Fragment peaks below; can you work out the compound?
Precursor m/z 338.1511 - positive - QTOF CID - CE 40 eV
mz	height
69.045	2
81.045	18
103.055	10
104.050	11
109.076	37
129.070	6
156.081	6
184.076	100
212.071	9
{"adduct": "[M+H]+", "neutral_mass": "337.1426", "formula": "C19H19N3O3", "smiles": "c1ccccc1-c1nc(C(=O)OC(C)Cn2cccn2)c(C2CC2)o1"}
